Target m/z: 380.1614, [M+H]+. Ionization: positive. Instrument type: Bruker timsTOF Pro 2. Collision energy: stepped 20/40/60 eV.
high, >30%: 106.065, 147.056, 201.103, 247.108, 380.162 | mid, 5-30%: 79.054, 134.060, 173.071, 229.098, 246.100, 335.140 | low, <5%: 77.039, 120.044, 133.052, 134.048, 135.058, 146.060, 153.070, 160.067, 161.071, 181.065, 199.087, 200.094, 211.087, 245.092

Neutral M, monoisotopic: 379.1532. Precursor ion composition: C21H22N3O4+. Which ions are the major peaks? 247.108 C13H15N2O3+; 201.103 C12H13N2O+; 147.056 C8H7N2O+. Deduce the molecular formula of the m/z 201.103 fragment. C12H13N2O+. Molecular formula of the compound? C21H21N3O4. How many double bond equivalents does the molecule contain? 13. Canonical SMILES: NC(=O)C(OC(=O)C1CCN(c2nc3ccccc3o2)CC1)c1ccccc1.
